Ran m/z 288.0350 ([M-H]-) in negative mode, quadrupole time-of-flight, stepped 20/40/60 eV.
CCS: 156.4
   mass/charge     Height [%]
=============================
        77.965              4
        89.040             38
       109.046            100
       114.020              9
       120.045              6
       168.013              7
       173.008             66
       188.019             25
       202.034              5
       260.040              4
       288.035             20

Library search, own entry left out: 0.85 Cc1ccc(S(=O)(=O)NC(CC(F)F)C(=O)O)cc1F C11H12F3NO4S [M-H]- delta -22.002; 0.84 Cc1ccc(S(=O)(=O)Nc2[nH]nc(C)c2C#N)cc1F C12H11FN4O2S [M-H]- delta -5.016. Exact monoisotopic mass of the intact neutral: 289.0420. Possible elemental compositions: C7H8F5N5S (+0.8 ppm), C11H12FNO5S (+0.9 ppm), C8H12N5O3PS (+8.4 ppm), C15H12FNS2 (+9.5 ppm); 48 CHNOPSFCl formulas within 10 ppm. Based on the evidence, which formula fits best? C11H12FNO5S. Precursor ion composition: C11H11FNO5S-. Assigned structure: Cc1cccc(F)c1S(=O)(=O)N1CC(O)(C(=O)O)C1.
